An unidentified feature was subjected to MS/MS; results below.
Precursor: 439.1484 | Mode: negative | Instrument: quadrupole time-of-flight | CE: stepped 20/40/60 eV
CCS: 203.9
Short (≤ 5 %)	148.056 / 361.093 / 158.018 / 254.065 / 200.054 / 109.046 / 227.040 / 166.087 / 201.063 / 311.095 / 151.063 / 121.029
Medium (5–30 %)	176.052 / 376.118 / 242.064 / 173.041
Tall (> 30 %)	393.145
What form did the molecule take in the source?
[M+HCOO]-
Exact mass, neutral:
394.1504
Formula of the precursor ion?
C21H22F3N2O5-
Product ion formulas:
393.145 C20H20F3N2O3-; 376.118 C20H17F3NO3-; 176.052 C10H7FNO-
So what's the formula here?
C20H21F3N2O3
Total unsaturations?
10
Can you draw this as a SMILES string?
COc1cc(CN(C)C(=O)NC2CC2c2ccc(F)cc2)ccc1OC(F)F
